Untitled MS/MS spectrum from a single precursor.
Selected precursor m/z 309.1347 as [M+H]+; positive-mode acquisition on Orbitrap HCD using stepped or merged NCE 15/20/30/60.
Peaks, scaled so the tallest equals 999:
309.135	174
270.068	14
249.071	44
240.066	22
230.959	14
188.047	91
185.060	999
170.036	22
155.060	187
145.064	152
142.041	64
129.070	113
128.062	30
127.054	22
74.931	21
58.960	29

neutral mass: 308.1273
precursor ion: C17H17N4O2+
fragments: 185.060 C12H9O2+; 145.064 C10H9O+; 129.070 C10H9+
formula: C17H16N4O2
rdbe: 12
groups: amide; methoxy; benzene ring
smiles: COc1cc2ccccc2cc1C(=O)N1CC(n2nccn2)C1
